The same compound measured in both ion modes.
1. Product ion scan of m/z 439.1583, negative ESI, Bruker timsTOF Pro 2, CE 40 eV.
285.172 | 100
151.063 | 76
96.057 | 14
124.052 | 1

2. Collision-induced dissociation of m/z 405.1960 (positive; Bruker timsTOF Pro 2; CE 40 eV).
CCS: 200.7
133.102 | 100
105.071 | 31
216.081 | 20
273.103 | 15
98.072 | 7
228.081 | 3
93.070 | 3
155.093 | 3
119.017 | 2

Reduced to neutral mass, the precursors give 404.1889 from 439.1583 as [M+Cl]-; 404.1887 from 405.1960 as [M+H]+.
Molecular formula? C20H28N4O3S
What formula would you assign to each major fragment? from the [M+Cl]- precursor, 285.172 C16H21N4O-, 151.063 C6H7N4O-, 96.057 C4H6N3-
Connectivity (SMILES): Cc1cccc(C(C)(C)NCC(=O)Nc2cc(C)nn2C2CCS(=O)(=O)C2)c1
